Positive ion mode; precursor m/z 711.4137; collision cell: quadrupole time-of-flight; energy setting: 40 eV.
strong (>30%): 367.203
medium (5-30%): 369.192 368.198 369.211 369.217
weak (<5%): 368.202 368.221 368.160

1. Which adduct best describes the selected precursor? [2M+Na]+
2. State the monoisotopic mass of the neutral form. 344.2134
3. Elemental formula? C17H32N2O3S
4. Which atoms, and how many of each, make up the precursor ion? C34H64N4NaO6S2+
5. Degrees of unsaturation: 3
